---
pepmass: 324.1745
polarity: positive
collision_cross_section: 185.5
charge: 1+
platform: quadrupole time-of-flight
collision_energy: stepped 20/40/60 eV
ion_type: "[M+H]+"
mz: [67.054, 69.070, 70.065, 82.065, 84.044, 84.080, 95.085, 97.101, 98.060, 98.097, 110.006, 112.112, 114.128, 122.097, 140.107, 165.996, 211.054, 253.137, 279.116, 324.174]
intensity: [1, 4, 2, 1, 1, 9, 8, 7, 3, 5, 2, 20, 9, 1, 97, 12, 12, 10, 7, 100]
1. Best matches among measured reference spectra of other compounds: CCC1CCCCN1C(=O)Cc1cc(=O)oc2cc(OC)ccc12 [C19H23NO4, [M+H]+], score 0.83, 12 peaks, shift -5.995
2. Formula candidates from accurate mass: C16H25N3O2S (+1.5 ppm), C18H26ClNO2 (+6.2 ppm), C9H22FN9OS (+6.2 ppm); 28 CHNOPSFCl formulas within 10 ppm
3. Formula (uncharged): C16H25N3O2S
4. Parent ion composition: C16H26N3O2S+
5. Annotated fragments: 253.137 C13H21N2OS+, 211.054 C9H11N2O2S+, 165.996 C7H4NO2S+, 140.107 C8H14NO+, 112.112 C7H14N+
6. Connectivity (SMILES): CCNC(=O)c1cc(NC(=O)N2CCCCCCC2)c(C)s1
